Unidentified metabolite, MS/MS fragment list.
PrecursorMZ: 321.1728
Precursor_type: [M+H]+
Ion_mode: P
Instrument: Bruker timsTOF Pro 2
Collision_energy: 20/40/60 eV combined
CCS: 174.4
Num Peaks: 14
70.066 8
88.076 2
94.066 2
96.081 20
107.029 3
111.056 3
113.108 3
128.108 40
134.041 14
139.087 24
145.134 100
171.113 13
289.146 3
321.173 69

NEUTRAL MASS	320.1649
DIAGNOSTIC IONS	70.066 = pyrrolinium (proline/pyrrolidine immonium)
FORMULA	C16H21FN4O2
RDBE	8
SMILES	COCCN1CCC(NC(=O)NCc2cc(C#N)ccc2F)C1
NAME	1-[(5-cyano-2-fluorophenyl)methyl]-3-[1-(2-methoxyethyl)pyrrolidin-3-yl]urea
